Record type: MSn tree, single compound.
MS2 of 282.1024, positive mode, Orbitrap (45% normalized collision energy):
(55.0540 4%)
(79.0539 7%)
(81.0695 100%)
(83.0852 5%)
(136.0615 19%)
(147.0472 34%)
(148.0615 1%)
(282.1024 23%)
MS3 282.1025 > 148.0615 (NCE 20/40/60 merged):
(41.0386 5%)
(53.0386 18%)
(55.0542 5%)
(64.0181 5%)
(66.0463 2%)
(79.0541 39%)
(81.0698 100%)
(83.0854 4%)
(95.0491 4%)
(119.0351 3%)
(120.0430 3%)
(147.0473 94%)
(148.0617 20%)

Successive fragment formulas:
C11H16N5O2S+ -(C5H10O2S)-> C6H6N5+
{"adduct": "[M+H]+", "formula": "C11H15N5O2S", "smiles": "O=S1(=O)CCC(CNc2ncnc3[nH]ncc23)CC1"}
